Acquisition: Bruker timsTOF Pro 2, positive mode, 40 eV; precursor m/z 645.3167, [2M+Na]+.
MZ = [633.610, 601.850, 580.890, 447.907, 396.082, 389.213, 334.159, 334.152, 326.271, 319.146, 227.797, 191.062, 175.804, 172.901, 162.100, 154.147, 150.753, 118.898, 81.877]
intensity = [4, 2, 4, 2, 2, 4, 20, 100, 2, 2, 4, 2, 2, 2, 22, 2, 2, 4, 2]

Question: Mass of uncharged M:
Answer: 311.1634
Question: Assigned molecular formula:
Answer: C18H21N3O2
Question: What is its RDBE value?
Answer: 10
Question: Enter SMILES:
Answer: Cc1ccccc1CCNC(=O)Cn1nc(C2CC2)ccc1=O
